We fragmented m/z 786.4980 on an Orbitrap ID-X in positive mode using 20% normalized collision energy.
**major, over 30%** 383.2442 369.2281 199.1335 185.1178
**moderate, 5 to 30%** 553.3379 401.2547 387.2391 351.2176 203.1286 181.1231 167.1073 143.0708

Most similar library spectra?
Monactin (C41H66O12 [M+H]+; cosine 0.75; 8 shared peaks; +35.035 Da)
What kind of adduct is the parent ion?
[M+NH4]+
Computed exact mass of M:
768.4660
Identify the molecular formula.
C41H68O13
Precursor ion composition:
C41H72NO13+
Q: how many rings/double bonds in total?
8
Structure, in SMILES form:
CCC(O)CC1CCC(C(C)C(=O)OC(C)CC2CCC(C(C)C(=O)OC(C)CC3CCC(C(C)C(=O)OC(C)CC4CCC(C(C)C(=O)O)O4)O3)O2)O1
